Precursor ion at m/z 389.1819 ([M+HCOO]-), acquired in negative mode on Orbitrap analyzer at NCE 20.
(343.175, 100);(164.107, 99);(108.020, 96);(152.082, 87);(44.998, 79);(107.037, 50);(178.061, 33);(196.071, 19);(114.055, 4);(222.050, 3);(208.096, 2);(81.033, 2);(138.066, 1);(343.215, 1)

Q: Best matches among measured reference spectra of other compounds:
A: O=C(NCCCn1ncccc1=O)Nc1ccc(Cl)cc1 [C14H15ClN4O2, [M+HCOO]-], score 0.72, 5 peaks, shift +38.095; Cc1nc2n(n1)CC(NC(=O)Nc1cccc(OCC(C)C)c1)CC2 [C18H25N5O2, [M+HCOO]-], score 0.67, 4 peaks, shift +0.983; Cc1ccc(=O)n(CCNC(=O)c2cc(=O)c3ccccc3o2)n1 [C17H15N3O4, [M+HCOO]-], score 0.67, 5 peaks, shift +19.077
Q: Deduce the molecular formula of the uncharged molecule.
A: C18H24N4O3
Q: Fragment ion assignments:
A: 343.175 C18H23N4O3-; 152.082 C7H10N3O-; 108.020 C4H2N3O-
Q: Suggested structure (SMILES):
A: CCCCOc1ccc(NC(=O)Nc2cnn(C3CCOC3)c2)cc1
